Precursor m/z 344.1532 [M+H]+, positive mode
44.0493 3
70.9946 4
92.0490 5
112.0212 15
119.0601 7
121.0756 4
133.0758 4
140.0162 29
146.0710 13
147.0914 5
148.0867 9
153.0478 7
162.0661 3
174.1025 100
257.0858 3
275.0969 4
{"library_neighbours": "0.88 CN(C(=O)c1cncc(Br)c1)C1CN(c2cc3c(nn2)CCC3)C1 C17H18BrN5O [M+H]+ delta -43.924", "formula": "C17H21N5OS", "rdbe": "10", "smiles": "Cc1nc(C)c(C(=O)N(C)C2CN(c3cc4c(nn3)CCC4)C2)s1", "name": "N-(1-{5H,6H,7H-cyclopenta[c]pyridazin-3-yl}azetidin-3-yl)-N,2,4-trimethyl-1,3-thiazole-5-carboxamide", "instrument": "Orbitrap ID-X", "collision_energy": "60% (normalized)"}
